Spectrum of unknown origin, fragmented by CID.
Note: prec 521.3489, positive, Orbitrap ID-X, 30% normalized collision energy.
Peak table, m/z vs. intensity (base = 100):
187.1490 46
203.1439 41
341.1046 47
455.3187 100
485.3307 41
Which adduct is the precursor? [M+H]+
What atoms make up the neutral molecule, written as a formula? C30H48O7
Best-matching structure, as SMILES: CC1(C)CCC2(C(=O)O)C(O)CC3(C)C(=CCC4C5(C)CC(O)C(O)C(CO)(CO)C5CCC43C)C2C1
Identified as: Platicodigenin
Predominant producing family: Campanulaceae
